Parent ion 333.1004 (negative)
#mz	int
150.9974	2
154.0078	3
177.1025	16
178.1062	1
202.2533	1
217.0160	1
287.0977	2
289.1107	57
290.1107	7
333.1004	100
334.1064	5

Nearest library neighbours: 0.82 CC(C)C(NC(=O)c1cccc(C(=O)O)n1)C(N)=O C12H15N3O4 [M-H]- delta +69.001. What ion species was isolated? [M-H]-. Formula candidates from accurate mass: C17H19ClN2O3 (-2.2 ppm), C17H18O7 (+7.3 ppm), C18H17ClF2N2 (+8.5 ppm); 79 CHNOPSFCl formulas within 10 ppm. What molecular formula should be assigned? C17H19ClN2O3. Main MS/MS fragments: 289.1107 C16H18ClN2O-, 177.1025 C10H13N2O-. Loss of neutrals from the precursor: CO2 (carbon dioxide) to 289.1107. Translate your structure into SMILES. CC1CCCC(C(=O)O)N1Cc1coc(-c2cccc(Cl)c2)n1. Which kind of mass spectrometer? Bruker timsTOF Pro 2. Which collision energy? stepped 20/40/60 eV. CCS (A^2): 197.7.
